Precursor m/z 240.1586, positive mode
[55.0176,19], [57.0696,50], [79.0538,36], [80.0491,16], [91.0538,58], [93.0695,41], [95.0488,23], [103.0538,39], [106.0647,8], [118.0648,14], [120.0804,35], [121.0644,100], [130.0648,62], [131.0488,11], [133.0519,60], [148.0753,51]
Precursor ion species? [M+H]+. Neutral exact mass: 239.1521. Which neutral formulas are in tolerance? C8H22ClN5O (+0.1 ppm), C7H22N5O2P (+0.9 ppm), C6H18FN7O2 (+3.0 ppm), C13H21NO3 (-3.4 ppm); 5 CHNOPSFCl formulas within 5 ppm. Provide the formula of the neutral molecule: C13H21NO3. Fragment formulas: 148.0753 C9H10NO+; 133.0519 C8H7NO+; 130.0648 C9H8N+; 121.0644 C8H9O+; 91.0538 C7H7+. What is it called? Salbutamol. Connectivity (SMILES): CC(C)(C)NCC(O)c1ccc(O)c(CO)c1. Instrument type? Orbitrap ID-X. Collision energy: NCE 60%.
